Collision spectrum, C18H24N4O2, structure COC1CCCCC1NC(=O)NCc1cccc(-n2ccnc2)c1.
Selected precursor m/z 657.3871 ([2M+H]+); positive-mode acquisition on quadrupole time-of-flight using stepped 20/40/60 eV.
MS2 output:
* 98.0981[3%]
* 130.1224[3%]
* 200.0829[22%]
* 329.1978[100%]
Collision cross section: 252.2
